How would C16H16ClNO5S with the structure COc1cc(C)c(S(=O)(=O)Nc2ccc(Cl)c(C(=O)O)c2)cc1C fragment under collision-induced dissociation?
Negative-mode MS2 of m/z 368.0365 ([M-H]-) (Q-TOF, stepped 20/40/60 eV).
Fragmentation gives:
208.077 12
209.084 38
244.053 3
245.061 3
288.070 38
309.023 8
324.047 3
368.036 100
